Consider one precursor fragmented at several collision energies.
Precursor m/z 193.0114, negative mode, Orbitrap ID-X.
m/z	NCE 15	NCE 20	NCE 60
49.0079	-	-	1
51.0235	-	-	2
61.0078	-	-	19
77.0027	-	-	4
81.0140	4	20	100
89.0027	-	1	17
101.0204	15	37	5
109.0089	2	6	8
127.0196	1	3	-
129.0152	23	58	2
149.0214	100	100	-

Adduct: [M-H]-. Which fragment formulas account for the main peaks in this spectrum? 149.0214 C6H4F3O-; 129.0152 C6H3F2O-; 101.0204 C5H3F2-; 89.0027 C6HO-; 61.0078 C5H-. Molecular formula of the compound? C7H5F3O3. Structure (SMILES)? OC(=O)Cc1cc(C(F)(F)F)co1.
